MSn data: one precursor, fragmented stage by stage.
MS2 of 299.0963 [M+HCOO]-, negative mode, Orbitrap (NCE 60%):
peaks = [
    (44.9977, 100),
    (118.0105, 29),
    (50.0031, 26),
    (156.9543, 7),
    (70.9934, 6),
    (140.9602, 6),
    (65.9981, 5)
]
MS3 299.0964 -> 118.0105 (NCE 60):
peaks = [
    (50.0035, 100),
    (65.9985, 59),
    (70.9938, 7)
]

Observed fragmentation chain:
C12H13F2N4O3- -(C8H11N3O2)-> C4H2F2NO-
formula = C11H12F2N4O
smiles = CCc1cc(NCc2cc(C(F)F)on2)ncn1
